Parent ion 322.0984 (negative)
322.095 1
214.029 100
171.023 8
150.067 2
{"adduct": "[M-H]-", "formula": "C13H17N5O3S", "smiles": "c1(S(=O)(=O)NC)ccc(C(=O)NC(C)(C)c2ncc[nH]2)cn1", "instrument": "Bruker timsTOF Pro 2", "collision_energy": "20 eV", "ccs": "177.9"}
